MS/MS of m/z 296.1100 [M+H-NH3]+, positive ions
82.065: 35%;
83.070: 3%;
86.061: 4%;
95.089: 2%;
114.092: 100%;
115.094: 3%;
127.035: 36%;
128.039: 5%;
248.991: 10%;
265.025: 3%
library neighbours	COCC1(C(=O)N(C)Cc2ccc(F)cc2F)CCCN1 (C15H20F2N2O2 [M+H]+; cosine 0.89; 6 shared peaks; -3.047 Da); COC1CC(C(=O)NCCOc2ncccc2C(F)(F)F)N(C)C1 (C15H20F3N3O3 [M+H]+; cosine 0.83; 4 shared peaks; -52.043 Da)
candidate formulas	C10H22ClFN6S (-2.1 ppm), C15H18F2N2O3 (+2.3 ppm), C8H21FN8S2 (-7.0 ppm); 39 CHNOPSFCl formulas within 10 ppm
formula	C15H18F2N2O3
fragments	127.035 C7H5F2+, 114.092 C6H12NO+, 86.061 C4H8NO+, 82.065 C5H8N+
smiles	COCC1(C(N)=O)CCCN1C(=O)Cc1ccc(F)cc1F
instrument	Bruker timsTOF Pro 2
collision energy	40 eV
ccs	165.7
